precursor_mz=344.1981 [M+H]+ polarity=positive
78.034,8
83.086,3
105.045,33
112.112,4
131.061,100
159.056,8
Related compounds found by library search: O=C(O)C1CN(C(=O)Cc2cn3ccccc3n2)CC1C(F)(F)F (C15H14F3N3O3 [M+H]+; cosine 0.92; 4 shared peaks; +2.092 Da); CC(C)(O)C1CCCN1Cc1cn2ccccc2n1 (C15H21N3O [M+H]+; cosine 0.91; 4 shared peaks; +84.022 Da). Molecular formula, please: C19H25N3O3. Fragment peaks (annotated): 159.056 C9H7N2O+; 131.061 C8H7N2+; 78.034 C5H4N+. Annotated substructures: ester, amide, pyridine, pyrrolidine, imidazole. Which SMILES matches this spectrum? CCOC(=O)C1(C(C)C)CCN(C(=O)Cc2cn3ccccc3n2)C1. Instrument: Bruker timsTOF Pro 2. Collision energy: 60 eV. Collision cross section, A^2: 186.5.
